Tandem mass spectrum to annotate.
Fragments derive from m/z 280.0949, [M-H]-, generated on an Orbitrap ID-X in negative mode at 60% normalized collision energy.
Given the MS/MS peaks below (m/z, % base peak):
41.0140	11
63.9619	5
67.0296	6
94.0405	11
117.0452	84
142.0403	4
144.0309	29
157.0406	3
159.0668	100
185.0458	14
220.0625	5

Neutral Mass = 281.1025
Precursor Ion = C13H10N7O-
Fragments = 185.0458 C9H5N4O-, 159.0668 C8H7N4-, 142.0403 C8H4N3-, 94.0405 C4H4N3-
Formula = C13H11N7O
Groups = amide, aniline nitrogen, benzene ring
Smiles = Nc1nccnc1C(=O)Nc1ccccc1-c1ncn[nH]1
